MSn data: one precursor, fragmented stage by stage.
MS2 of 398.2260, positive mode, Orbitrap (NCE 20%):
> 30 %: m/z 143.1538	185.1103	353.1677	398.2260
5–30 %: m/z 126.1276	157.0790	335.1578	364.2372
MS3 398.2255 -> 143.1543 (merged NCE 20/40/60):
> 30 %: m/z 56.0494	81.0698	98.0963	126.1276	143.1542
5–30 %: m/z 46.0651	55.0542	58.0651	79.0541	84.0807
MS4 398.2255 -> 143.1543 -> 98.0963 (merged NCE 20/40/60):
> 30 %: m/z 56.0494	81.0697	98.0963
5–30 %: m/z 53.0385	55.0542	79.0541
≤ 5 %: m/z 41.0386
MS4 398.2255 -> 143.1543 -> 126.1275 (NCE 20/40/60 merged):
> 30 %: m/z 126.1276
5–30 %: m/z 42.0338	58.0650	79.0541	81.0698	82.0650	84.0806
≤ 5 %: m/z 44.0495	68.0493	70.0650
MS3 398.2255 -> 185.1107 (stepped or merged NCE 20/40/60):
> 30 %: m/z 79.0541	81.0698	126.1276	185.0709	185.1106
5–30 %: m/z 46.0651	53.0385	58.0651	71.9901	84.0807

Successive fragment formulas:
C23H32N3OS+ -(C15H13NOS)-> C8H19N2+ -(C2H7N)-> C6H12N+
C23H32N3OS+ -(C15H13NOS)-> C8H19N2+ -(H3N)-> C8H16N+
C23H32N3OS+ -(C14H15NO)-> C9H17N2S+
Adduct: [M+H]+
Formula: C23H31N3OS
Smiles: CN(C)C1CCCCC1NC(=S)NC(c1ccccc1)C(O)c1ccccc1
